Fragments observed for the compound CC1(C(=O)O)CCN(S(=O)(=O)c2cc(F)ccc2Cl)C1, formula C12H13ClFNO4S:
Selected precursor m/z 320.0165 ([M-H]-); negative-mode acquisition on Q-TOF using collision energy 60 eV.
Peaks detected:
64.971:55(HO2S-) 77.966:100(NO2S-) 81.975:8 95.030:17(C6H4F-) 98.931:4 108.023:13 108.027:24 128.992:98(C6H3ClF-) 136.019:18 144.002:15 157.984:7 192.952:33 207.963:9
